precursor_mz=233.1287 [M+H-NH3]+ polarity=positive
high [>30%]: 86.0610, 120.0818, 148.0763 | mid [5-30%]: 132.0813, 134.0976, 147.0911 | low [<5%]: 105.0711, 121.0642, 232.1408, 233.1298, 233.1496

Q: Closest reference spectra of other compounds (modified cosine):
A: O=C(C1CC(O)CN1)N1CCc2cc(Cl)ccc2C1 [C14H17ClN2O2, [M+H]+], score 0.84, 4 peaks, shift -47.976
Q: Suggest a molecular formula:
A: C13H19N3O2
Q: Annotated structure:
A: NC(CNC(=O)C1COCCN1)c1ccccc1
Q: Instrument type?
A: Bruker timsTOF Pro 2
Q: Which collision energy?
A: 20 eV
Q: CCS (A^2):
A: 151.5
